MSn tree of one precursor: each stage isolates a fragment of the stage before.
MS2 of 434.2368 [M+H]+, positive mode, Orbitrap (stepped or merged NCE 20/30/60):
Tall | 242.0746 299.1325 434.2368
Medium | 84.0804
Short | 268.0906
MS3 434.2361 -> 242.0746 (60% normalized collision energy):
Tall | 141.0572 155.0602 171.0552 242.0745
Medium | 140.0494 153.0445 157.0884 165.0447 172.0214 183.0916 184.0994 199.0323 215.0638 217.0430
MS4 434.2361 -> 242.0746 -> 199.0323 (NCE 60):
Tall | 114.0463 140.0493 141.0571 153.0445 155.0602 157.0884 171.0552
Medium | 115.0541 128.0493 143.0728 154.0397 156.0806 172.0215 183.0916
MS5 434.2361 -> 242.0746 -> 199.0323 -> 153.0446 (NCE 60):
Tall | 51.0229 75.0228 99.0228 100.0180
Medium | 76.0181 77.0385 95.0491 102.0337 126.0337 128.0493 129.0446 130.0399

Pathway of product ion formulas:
C25H32N5S+ -(C12H20N2)-> C13H12N3S+ -(C2H5N)-> C11H7N2S+ -(CH2S)-> C10H5N2+
Elemental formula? C25H31N5S. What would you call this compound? 3-[4-METHYL-2-(4-METHYLPIPERAZIN-1-YL)QUINOLIN-6-YL]-1-[2-(3-METHYLPHENYL)ETHYL]THIOUREA. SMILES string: Cc1cccc(CCNC(=S)Nc2ccc3nc(N4CCN(C)CC4)cc(C)c3c2)c1.
